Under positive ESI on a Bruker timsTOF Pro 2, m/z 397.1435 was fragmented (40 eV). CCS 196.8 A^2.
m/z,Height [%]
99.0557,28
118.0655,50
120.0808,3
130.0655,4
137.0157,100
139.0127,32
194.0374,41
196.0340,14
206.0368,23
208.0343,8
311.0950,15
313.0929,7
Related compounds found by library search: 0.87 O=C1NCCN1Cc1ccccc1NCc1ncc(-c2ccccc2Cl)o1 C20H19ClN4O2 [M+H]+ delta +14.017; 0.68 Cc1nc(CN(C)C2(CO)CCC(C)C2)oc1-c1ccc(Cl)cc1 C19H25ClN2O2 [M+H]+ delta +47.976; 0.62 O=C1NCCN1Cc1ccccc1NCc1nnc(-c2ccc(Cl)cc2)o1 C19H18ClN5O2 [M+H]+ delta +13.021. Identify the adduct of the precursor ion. [M+H]+. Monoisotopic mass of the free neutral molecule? 396.1353. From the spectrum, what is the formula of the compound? C21H21ClN4O2. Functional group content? aniline nitrogen; urea; benzene ring; aryl chloride. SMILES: C1CN(Cc2ccccc2NCc2nc(C)c(-c3ccc(Cl)cc3)o2)C(=O)N1.
